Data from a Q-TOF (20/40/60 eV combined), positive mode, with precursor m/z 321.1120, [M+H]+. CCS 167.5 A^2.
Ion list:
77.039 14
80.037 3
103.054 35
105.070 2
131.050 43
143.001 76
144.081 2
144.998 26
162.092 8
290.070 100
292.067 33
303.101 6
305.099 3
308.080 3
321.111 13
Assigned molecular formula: C15H17ClN4O2
State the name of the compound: 4-chloro-1-methyl-N-{2-[3-(methylcarbamoyl)phenyl]ethyl}-1H-pyrazole-3-carboxamide
Structure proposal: CNC(=O)c1cccc(CCNC(=O)c2nn(C)cc2Cl)c1
